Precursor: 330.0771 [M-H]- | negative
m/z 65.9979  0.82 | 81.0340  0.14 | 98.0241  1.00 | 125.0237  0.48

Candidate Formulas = C11H19ClFNO7 (+2.9 ppm), C17H14FNO5 (-3.7 ppm), C9H16ClF2N5O4 (-4.6 ppm); 38 CHNOPSFCl formulas within 5 ppm
Formula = C17H14FNO5
Fragments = 98.0241 C4H4NO2-; 81.0340 C5H5O-; 65.9979 C3NO-
Smiles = c12cc(C)oc(=O)c1C(c1ccccc1F)C(C(=O)OC)=C(N)O2
Instrument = Orbitrap ID-X
Collision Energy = merged NCE 15/20/60
